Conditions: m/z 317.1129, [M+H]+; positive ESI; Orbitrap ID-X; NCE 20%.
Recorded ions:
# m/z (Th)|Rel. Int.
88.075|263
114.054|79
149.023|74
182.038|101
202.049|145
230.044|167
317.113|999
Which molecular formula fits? C16H16N2O5. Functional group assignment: amide, benzene ring, morpholine. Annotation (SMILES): O=C(Cc1cc(-c2ccc3c(c2)OCO3)on1)N1CCOCC1.
